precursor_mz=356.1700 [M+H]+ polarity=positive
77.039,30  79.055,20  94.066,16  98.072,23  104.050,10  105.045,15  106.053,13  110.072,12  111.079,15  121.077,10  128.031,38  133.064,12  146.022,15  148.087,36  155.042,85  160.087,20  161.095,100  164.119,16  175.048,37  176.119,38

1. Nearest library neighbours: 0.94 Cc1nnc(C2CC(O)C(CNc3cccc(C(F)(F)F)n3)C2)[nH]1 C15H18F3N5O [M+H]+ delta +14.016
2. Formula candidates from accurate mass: C12H22N9O2P (-1.9 ppm), C16H20F3N5O (+2.1 ppm), C16H25F4NOS (+9.6 ppm); 47 CHNOPSFCl formulas within 10 ppm
3. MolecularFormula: C16H20F3N5O
4. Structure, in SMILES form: CCc1nnc(C2CC(O)C(CNc3cccc(C(F)(F)F)n3)C2)[nH]1
5. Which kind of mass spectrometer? Bruker timsTOF Pro 2
6. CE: 60 eV
7. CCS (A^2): 182.7
